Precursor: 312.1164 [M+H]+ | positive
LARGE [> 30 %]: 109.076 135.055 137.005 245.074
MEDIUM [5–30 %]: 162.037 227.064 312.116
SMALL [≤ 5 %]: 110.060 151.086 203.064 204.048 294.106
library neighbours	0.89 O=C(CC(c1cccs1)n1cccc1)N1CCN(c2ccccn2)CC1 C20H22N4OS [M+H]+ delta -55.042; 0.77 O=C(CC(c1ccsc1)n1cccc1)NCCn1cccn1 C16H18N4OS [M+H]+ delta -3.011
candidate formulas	C17H17N3OS (-0.4 ppm), C16H19ClFNO2 (+0.9 ppm), C12H20F2NO4P (-2.2 ppm), C8H17F4N3O5 (-4.2 ppm); 18 CHNOPSFCl formulas within 5 ppm
formula	C17H17N3OS
rdbe	11
smiles	O=C(CC(c1ccsc1)n1cccc1)NCc1ccccn1
name	EiM08-39258
instrument	Orbitrap ID-X
collision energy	NCE 20%
